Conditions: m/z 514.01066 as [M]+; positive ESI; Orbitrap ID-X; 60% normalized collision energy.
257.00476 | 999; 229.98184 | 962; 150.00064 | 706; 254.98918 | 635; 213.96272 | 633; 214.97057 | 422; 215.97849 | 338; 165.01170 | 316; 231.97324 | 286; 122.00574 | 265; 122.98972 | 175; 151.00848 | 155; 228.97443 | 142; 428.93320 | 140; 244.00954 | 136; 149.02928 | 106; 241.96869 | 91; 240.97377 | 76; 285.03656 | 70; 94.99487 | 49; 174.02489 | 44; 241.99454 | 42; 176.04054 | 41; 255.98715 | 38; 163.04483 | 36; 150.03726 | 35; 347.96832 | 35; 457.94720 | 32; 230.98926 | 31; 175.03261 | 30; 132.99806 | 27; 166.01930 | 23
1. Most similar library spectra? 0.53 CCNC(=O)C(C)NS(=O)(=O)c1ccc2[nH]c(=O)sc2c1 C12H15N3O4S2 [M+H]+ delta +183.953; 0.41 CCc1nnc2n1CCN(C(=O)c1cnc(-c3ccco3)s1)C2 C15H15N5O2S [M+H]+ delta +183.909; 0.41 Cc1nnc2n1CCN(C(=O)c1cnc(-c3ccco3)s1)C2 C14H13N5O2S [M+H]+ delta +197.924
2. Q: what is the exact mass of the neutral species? 514.0109
3. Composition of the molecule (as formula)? C18H18N4O6S4
4. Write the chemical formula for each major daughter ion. 457.94720 C14H10N4O6S4+, 257.00476 C9H9N2O3S2+, 254.98918 C9H7N2O3S2+, 241.99454 C9H8NO3S2+, 240.97377 C8H5N2O3S2+, 228.97443 C7H5N2O3S2+, 213.96272 C7H4NO3S2+, 176.04054 C9H8N2S+
5. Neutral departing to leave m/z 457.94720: C4H8
6. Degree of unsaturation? 12
7. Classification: Benzothiazoles
8. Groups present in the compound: sulfonic acid, benzene ring, thiazole
9. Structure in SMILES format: CCn1c(=NN=c2sc3cc(S(=O)(=O)O)ccc3n2CC)sc2cc(S(=O)(=O)O)ccc21
10. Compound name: ABTS
